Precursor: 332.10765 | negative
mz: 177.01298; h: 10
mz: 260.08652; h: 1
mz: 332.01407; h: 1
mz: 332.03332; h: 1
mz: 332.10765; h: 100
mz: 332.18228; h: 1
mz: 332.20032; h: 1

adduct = [M-H]-
formula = C16H19N3O3S
fragments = 177.01298 C8H5N2OS-
smiles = c1ccc2[nH]c(=S)n(C3CCN(C(=O)OCC)CC3)c(=O)c2c1
instrument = Orbitrap ID-X
collision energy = NCE 20
